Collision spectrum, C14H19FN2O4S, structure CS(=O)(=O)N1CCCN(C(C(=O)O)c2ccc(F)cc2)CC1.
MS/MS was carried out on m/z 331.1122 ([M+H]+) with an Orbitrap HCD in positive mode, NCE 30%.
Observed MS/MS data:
97.045 : 2 C6H6F+
98.084 : 3 C5H10N2+
101.107 : 4 C5H13N2+
125.039 : 21 C7H6FO+
153.034 : 69 C8H6FO2+
179.085 : 100 C6H15N2O2S+
285.107 : 14 C13H18FN2O2S+
331.112 : 3 C14H20FN2O4S+
